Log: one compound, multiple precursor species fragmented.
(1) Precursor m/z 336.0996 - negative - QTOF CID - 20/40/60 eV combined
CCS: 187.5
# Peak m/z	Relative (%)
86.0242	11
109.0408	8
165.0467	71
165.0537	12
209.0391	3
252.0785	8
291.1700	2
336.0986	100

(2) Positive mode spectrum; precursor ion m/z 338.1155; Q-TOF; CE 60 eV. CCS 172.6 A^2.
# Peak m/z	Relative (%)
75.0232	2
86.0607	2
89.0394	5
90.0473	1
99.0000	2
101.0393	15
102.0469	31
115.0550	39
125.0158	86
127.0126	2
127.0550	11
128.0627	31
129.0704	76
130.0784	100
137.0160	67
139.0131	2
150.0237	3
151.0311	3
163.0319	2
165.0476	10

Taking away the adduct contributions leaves 337.1069 from 336.0996 as [M-H]-; 337.1082 from 338.1155 as [M+H]+.
Question: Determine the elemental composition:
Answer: C17H20ClNO4
Question: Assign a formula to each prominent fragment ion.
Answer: from the [M+H]+ precursor, 137.0160 C8H6Cl+; 130.0784 C10H10+; 129.0704 C10H9+; 125.0158 C7H6Cl+; 115.0550 C9H7+
Question: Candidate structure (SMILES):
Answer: O=C(O)CC1CN(C(=O)C2(c3cccc(Cl)c3)CCC2)CCO1
